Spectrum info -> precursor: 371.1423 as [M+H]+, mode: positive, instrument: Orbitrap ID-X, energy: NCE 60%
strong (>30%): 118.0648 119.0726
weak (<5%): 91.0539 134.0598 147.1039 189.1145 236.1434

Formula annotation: C20H22N2O3S
The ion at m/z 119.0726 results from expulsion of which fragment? C12H14NO3S
What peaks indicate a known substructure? 91.0539 = benzyl/tropylium
Give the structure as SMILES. O=S(=O)(c1ccc2c(c1)CCN(C(C)=O)CC2)N1CCc2ccccc21
